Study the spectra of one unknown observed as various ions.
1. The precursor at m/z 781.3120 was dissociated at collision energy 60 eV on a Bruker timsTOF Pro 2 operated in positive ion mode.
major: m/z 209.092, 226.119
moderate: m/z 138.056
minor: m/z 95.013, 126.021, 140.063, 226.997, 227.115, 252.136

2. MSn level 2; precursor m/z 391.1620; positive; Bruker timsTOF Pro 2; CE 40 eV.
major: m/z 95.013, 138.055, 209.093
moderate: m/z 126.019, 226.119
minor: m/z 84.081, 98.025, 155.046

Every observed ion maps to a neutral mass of 390.1524 from 781.3120 as [2M+H]+, 390.1547 from 391.1620 as [M+H]+.
Question: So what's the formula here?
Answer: C18H22N4O6
Question: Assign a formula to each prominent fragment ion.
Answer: from the [2M+H]+ precursor, 252.136 C12H18N3O3+; 226.119 C10H16N3O3+; 209.092 C10H13N2O3+; 138.056 C7H8NO2+
Question: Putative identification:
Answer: (2S)-2-[(furan-2-yl)formamido]-N-{[1-(3-methoxy-1,2-oxazole-5-carbonyl)pyrrolidin-2-yl]methyl}propanamide
Question: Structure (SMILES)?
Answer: COc1cc(C(=O)N2CCCC2CNC(=O)C(C)NC(=O)c2ccco2)on1
